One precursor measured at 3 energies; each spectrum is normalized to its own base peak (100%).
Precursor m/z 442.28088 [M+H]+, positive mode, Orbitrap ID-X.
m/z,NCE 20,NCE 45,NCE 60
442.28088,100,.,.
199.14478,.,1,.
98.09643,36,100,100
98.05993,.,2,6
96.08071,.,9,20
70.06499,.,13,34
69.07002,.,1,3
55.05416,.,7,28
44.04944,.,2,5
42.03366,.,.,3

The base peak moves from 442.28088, C24H36N5O3+, at the lowest energy to 98.09643, C6H12N+, at the highest.
Q: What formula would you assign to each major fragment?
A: 98.09643 C6H12N+, 96.08071 C6H10N+, 70.06499 C4H8N+, 55.05416 C4H7+
Q: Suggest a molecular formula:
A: C24H35N5O3
Q: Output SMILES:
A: CC(C)CN(C(=O)C1CN(Cc2nc3ccccc3c(=O)[nH]2)CCO1)C1CCN(C)CC1
